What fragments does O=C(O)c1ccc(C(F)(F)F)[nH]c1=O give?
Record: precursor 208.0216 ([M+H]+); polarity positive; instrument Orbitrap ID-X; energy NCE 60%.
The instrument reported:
> 53.9972 3
> 57.0133 5
> 64.0179 26 "C4H2N+"
> 89.0196 2
> 107.0101 8
> 114.0148 20 "C5H2F2N+"
> 130.0300 2
> 132.0254 100
> 134.0210 12 "C5H3F3N+"
> 142.0098 40 "C6H2F2NO+"
> 160.0204 33 "C6H4F2NO2+"
> 180.0267 5 "C6H5F3NO2+"
> 208.0218 13 "C7H5F3NO3+"
